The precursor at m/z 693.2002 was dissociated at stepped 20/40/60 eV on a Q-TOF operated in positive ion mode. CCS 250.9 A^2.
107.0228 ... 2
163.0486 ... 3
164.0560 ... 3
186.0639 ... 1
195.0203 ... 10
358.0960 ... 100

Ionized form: [2M+Na]+
Neutral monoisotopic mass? 335.1052
Proposed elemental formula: C14H17N5O3S
Functional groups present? amide, imide, urea, thioether, furan
Which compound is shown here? 1-(2-{[4-methyl-5-(2-methylfuran-3-yl)-4H-1,2,4-triazol-3-yl]sulfanyl}propanoyl)imidazolidin-2-one
Which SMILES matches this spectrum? c1cc(-c2nnc(SC(C)C(=O)N3CCNC3=O)n2C)c(C)o1
